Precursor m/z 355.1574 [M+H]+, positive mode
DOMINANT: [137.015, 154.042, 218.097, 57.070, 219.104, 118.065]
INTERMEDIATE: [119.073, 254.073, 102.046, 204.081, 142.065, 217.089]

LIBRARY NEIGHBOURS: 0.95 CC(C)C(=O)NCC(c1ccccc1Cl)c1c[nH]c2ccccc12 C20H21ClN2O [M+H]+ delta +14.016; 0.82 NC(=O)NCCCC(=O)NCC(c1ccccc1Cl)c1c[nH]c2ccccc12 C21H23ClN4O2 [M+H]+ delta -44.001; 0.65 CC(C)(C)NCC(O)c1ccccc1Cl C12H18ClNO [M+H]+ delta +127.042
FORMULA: C21H23ClN2O
DIAGNOSTIC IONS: 57.070 = butyl cation
SMILES: CC(C)CC(=O)NCC(c1ccccc1Cl)c1c[nH]c2ccccc12
INSTRUMENT: Orbitrap ID-X
COLLISION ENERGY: 60% (normalized)
